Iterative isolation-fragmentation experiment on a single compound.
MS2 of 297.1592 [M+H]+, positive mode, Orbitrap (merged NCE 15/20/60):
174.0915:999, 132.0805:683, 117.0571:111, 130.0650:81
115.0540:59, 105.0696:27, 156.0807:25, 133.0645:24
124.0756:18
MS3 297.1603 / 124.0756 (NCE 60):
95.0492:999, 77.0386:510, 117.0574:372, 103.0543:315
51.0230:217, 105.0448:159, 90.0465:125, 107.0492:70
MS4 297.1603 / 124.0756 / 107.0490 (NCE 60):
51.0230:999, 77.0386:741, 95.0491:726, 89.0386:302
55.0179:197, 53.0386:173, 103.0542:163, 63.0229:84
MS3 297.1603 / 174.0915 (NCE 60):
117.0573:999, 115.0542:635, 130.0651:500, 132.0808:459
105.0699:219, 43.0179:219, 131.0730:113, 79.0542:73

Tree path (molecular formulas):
C18H21N2O2+, minus C11H11NO gives C7H10NO+, minus H3N gives C7H7O+
C18H21N2O2+, minus C7H9NO gives C11H12NO+
{"formula": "C18H20N2O2", "smiles": "CC(=O)N1CCC(NCc2cccc(O)c2)c2ccccc21"}
